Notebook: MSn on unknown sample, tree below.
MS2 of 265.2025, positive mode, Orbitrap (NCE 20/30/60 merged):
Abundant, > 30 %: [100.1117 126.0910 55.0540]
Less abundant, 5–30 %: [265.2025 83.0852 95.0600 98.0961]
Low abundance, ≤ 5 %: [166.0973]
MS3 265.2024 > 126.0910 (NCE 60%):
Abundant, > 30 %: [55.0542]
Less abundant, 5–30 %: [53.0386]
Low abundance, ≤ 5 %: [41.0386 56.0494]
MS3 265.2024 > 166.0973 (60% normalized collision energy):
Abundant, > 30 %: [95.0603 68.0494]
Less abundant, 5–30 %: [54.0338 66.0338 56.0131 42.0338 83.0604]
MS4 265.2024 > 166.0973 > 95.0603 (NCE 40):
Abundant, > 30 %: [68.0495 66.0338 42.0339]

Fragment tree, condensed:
C14H25N4O+ -(C7H13N3)-> C7H12NO+
C14H25N4O+ -(C6H13N)-> C8H12N3O+ -(C3H5NO)-> C5H7N2+
State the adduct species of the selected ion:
[M+H]+
What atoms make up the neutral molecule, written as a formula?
C14H24N4O
State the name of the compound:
2-methyl-N-[3-(5-methyl-1H-pyrazol-4-yl)propyl]piperidine-1-carboxamide
Inferred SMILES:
Cc1[nH]ncc1CCCNC(=O)N1CCCCC1C
